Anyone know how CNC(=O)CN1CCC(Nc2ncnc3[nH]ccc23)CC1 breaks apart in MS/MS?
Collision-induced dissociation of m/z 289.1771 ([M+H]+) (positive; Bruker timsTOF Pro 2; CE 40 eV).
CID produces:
"84.0808","0.23" C5H10N+; "96.0811","1.00" C6H10N+; "101.0714","0.22" C4H9N2O+; "124.0765","0.10" C7H10NO+; "135.0672","0.13" C6H7N4+; "173.0831","0.22" C9H9N4+; "187.0988","0.30" C10H11N4+; "201.1147","0.27" C11H13N4+
